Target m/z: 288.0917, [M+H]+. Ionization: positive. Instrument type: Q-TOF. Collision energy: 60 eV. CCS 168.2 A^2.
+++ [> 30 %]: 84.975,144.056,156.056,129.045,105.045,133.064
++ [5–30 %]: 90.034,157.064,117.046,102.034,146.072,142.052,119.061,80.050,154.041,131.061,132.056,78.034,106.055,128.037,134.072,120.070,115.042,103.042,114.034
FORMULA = C13H13N5OS
SMILES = CCCNc1ccc(C#N)cc1NC(=O)c1csnn1
